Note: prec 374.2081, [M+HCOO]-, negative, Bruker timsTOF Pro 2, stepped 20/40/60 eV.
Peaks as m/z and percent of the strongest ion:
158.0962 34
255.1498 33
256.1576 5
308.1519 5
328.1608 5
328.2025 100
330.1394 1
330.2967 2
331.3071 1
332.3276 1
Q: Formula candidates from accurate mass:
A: C9H25F2N9O2 (-0.1 ppm), C14H28ClN7 (+1.3 ppm), C19H27N3O2 (-1.3 ppm), C11H29ClFN7O (-2.2 ppm), C16H28FN3O3 (-4.8 ppm); 18 CHNOPSFCl formulas within 10 ppm
Q: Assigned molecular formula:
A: C19H27N3O2
Q: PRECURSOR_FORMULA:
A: C20H28N3O4-
Q: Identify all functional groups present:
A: amide; alcohol; tertiary amine; nitrile; benzene ring; piperidine
Q: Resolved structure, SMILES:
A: CNC(=O)CC1(O)CCCN(Cc2ccccc2C(C)(C)C#N)C1
